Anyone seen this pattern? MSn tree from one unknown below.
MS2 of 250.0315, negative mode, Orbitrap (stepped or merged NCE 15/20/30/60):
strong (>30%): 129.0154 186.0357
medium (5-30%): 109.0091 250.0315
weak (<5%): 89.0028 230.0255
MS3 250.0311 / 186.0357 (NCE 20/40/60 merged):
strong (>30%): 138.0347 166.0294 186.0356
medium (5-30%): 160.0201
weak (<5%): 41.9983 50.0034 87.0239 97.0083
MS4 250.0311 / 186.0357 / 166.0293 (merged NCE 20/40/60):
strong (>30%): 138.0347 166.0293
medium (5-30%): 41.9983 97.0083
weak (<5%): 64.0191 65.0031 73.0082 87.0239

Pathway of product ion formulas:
C12H6F2NO3-, minus CHFO2 gives C11H5FNO-, minus FH gives C11H4NO-
1. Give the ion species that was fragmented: [M-H]-
2. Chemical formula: C12H7F2NO3
3. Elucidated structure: c1cc(C(=O)O)cc(Oc2ccc(F)cc2F)n1
